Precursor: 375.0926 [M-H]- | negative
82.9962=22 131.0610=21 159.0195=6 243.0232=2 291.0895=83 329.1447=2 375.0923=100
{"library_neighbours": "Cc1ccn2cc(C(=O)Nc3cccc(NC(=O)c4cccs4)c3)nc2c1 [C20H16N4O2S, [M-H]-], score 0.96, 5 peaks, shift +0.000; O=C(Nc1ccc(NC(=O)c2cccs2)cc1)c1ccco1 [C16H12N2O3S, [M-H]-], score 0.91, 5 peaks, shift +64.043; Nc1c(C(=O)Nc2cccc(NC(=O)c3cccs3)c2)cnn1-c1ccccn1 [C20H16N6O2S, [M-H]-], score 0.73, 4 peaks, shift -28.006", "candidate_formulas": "C16H19ClF2N2O4 (-0.7 ppm), C20H16N4O2S (+1.3 ppm), C12H17F5N4O2S (+1.7 ppm), C10H11F3N10O3 (+8.3 ppm); 146 CHNOPSFCl formulas within 10 ppm", "formula": "C20H16N4O2S", "rdbe": "15", "groups": "amide; benzene ring; pyridine; thiophene; imidazole", "name": "5-methyl-N-[3-(thiophene-2-amido)phenyl]imidazo[1,2-a]pyridine-2-carboxamide", "smiles": "Cc1cccc2nc(C(=O)Nc3cccc(NC(=O)c4cccs4)c3)cn12", "instrument": "Bruker timsTOF Pro 2", "collision_energy": "stepped 20/40/60 eV", "ccs": "193.8"}
